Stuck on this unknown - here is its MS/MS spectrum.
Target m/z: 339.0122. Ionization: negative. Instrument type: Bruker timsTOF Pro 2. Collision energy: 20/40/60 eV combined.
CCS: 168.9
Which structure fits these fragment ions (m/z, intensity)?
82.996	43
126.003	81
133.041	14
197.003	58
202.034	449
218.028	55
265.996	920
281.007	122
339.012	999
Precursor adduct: [M-H]-. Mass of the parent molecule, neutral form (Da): 340.0188. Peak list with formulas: 281.007 C11H9N2O3S2-, 265.996 C11H8NO3S2-, 202.034 C11H8NOS-. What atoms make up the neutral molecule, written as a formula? C13H12N2O5S2. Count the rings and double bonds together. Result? 9. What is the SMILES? O=C(O)CNS(=O)(=O)c1cccc(NC(=O)c2ccsc2)c1. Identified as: 2-[3-(thiophene-3-amido)benzenesulfonamido]acetic acid.
